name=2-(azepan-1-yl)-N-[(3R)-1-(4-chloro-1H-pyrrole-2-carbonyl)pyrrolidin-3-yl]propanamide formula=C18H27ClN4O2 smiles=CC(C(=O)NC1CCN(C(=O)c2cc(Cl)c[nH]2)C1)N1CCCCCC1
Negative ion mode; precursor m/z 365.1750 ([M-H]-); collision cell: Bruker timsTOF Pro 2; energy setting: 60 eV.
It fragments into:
High | 99.9963 [C4H3ClN-], 126.9833, 139.0875 [C7H11N2O-], 169.1359 [C9H17N2O-], 195.0342 [C9H8ClN2O-], 212.0601 [C9H11ClN3O-]
Mid | 137.0714 [C7H9N2O-], 238.1931 [C13H24N3O-]
